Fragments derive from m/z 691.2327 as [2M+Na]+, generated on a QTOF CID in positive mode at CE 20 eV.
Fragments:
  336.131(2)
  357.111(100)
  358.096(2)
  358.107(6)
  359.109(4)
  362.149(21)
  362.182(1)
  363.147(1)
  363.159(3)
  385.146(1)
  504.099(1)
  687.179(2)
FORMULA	C14H18N6O2S
FRAGMENTS	357.111 C14H18N6NaO2S+
RDBE	9
